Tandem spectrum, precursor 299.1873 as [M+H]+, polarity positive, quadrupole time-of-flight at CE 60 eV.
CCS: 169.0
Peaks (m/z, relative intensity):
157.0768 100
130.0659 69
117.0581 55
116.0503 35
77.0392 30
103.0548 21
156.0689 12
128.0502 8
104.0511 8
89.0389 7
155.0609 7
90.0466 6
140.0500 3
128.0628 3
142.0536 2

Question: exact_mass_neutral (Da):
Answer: 298.1794
Question: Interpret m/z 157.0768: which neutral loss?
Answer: C7H14N2O
Question: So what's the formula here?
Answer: C17H22N4O
Question: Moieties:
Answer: lactam; tertiary amine; benzene ring; pyrazole
Question: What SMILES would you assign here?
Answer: CCN1CCCN(Cc2ccn(-c3ccccc3)n2)CC1=O
